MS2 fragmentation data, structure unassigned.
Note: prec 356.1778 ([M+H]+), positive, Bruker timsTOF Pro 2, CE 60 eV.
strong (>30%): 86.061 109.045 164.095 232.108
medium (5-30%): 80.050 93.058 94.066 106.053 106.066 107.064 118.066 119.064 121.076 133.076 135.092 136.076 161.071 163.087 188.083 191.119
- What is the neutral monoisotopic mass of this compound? 355.1696
- What's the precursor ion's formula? C20H23FN3O2+
- Looking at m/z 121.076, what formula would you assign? C7H9N2+
- What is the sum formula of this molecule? C20H22FN3O2
- What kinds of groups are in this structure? amide; aniline nitrogen; benzene ring; pyridine; morpholine; aryl fluoride
- Name: N-cyclopropyl-N-[(2-fluorophenyl)methyl]-5-(morpholin-4-yl)pyridine-3-carboxamide
- Elucidated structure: C(=O)(c1cncc(N2CCOCC2)c1)N(Cc1ccccc1F)C1CC1
